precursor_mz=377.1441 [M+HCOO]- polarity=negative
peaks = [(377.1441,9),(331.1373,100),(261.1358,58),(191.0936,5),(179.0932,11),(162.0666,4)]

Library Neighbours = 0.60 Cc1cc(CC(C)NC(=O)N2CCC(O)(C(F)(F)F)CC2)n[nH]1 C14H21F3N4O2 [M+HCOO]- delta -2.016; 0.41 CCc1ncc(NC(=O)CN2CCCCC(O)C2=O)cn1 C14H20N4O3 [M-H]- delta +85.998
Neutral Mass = 332.1460
Formula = C14H19F3N4O2
Fragments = 331.1373 C14H18F3N4O2-; 261.1358 C13H17N4O2-; 191.0936 C9H11N4O-; 179.0932 C8H11N4O-; 162.0666 C8H8N3O-
Groups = alcohol, urea, piperidine, pyrazole, trifluoromethyl
Smiles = N1(C(=O)NC2CCc3[nH]ncc3C2)CCC(O)(C(F)(F)F)CC1
Name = 4-hydroxy-N-(4,5,6,7-tetrahydro-1H-indazol-5-yl)-4-(trifluoromethyl)piperidine-1-carboxamide
Instrument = Bruker timsTOF Pro 2
Collision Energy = 20 eV
Ccs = 185.8
